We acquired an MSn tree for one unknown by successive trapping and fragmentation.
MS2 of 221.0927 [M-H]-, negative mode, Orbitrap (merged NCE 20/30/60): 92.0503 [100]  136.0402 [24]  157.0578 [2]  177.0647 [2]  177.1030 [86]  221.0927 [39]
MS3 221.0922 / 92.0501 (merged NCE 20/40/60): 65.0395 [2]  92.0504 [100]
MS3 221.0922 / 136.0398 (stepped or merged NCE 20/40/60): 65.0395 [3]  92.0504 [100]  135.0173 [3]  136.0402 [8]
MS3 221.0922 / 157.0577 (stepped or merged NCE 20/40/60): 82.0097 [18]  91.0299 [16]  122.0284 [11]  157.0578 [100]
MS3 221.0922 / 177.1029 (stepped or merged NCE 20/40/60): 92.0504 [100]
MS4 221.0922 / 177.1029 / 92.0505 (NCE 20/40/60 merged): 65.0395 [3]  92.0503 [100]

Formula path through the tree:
C11H13N2O3-, minus C5H7NO3 gives C6H6N-
C11H13N2O3-, minus C4H7NO gives C7H6NO2-
C11H13N2O3-, minus CO2 gives C10H13N2O-, minus C4H7NO gives C6H6N-
Formula: C11H14N2O3
Smiles: CC(C)NC(=O)Nc1ccc(C(=O)O)cc1
